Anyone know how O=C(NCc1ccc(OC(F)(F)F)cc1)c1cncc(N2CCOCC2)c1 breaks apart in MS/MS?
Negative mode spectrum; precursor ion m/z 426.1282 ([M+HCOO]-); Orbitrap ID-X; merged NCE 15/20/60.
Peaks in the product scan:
44.9977[197]
84.9902[154] CF3O-
94.0293[246]
163.0871[37] C9H11N2O-
380.1228[1000] C18H17F3N3O3-
